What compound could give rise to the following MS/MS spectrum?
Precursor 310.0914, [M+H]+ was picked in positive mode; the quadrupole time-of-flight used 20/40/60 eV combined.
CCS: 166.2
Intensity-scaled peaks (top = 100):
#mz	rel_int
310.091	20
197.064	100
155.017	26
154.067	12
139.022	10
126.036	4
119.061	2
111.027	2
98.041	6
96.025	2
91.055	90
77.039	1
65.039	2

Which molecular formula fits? C15H16FNO3S
Structural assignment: Cc1ccc(S(=O)(=O)CCCn2cc(F)ccc2=O)cc1
